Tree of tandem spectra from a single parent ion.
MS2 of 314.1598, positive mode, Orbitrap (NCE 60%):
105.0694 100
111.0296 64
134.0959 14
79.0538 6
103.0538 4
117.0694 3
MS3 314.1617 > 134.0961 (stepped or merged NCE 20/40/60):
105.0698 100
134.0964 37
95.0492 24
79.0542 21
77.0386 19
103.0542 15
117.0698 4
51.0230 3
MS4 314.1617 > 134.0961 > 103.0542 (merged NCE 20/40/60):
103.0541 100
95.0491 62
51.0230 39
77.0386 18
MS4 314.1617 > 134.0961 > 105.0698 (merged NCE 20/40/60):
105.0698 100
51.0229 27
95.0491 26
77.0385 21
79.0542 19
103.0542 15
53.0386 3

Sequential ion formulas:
C16H20N5O2+ -(C7H8N4O2)-> C9H12N+ -(CH5N)-> C8H7+
C16H20N5O2+ -(C7H8N4O2)-> C9H12N+ -(CH3N)-> C8H9+
ADDUCT	[M+H]+
FORMULA	C16H19N5O2
SMILES	CC(C)n1ncnc1N1C(=O)CN(CCc2ccccc2)C1=O
